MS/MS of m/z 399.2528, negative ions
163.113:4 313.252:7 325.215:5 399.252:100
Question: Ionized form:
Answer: [M-H]-
Question: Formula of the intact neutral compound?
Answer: C25H36O4
Question: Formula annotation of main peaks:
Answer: 325.215 C22H29O2-, 313.252 C22H33O-, 163.113 C11H15O-
Question: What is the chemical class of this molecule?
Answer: Lipids and lipid-like molecules > Steroids and steroid derivatives > Steroid acids
Question: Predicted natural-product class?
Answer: Terpenoids / Triterpenoids / Cucurbitane triterpenoids
Question: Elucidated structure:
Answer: CC(C(=O)O)C1CCC2(C)C3C(=O)C=C4C(CCC(=O)C4(C)C)C3(C)CCC12C
Question: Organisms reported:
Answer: Momordica charantia
Question: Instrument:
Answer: Orbitrap ID-X
Question: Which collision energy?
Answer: NCE 20/60 merged
